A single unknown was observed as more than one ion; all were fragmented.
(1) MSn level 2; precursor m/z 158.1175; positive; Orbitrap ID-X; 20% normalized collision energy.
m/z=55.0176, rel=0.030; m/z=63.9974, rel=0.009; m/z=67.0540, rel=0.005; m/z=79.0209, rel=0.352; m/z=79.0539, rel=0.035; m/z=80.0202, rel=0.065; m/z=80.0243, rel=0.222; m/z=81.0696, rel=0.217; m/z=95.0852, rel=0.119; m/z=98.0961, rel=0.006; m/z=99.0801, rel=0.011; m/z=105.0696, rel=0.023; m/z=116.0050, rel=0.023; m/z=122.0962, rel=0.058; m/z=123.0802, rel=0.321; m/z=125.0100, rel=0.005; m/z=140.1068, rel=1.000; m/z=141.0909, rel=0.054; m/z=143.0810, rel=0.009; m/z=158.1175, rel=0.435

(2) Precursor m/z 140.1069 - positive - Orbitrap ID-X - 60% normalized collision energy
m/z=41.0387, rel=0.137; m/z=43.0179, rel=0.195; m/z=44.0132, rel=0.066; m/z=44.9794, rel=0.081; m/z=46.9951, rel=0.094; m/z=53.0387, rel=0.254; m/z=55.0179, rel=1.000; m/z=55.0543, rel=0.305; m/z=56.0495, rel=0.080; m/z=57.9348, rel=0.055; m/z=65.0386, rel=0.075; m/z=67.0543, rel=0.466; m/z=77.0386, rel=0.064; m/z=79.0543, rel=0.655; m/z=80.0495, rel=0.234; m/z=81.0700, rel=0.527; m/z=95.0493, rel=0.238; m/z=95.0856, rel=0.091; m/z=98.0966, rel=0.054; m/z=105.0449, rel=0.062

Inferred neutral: 157.1102 from 158.1175 as [M+H]+, 157.1102 from 140.1069 as [M+H-H2O]+
Which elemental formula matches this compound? C8H15NO2. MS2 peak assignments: from the [M+H]+ precursor, 140.1068 C8H14NO+, 123.0802 C8H11O+, 122.0962 C8H12N+, 95.0852 C7H11+, 81.0696 C6H9+. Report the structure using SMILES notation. NCC1(CC(=O)O)CCCC1. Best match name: Gababutin.
